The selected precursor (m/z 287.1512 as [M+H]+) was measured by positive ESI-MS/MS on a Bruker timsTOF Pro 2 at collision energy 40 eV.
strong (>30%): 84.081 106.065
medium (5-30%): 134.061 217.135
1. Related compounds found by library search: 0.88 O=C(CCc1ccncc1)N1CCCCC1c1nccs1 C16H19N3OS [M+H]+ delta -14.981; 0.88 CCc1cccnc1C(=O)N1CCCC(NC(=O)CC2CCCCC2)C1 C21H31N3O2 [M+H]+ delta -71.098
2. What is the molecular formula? C15H18N4O2
3. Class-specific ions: 84.081 = tetrahydropyridinium (piperidine type)
4. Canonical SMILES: O=C(CCc1ccncc1)N1CCCCC1c1ncon1
5. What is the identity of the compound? 1-[2-(1,2,4-oxadiazol-3-yl)piperidin-1-yl]-3-(pyridin-4-yl)propan-1-one
